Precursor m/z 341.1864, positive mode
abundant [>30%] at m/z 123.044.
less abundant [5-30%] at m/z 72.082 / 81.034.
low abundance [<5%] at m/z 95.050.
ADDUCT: [M+H]+
NEUTRAL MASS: 340.1787
FORMULA: C20H24N2O3
PRECURSOR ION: C20H25N2O3+
SMILES: Cc1cc(C(=O)NC(Cc2ccccc2)C(=O)N2CCCC2)c(C)o1
INSTRUMENT: Bruker timsTOF Pro 2
COLLISION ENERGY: 60 eV
CCS: 261.0
